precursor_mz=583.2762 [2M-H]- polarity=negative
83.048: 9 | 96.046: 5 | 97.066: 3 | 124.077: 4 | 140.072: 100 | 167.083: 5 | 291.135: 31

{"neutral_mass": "292.1423", "formula": "C15H20N2O4", "precursor_ion": "C30H39N4O8-", "fragments": "291.135 C15H19N2O4-; 140.072 C7H10NO2-; 83.048 C5H7O-", "name": "rac-(1R,2R,4S,5S)-4-[3-(3,5-dimethyl-1,2-oxazol-4-yl)propanamido]bicyclo[3.1.0]hexane-2-carboxylic acid", "smiles": "N(C(=O)CCc1c(C)noc1C)C1CC(C(=O)O)C2CC12", "instrument": "Bruker timsTOF Pro 2", "collision_energy": "60 eV", "ccs": "238.2"}
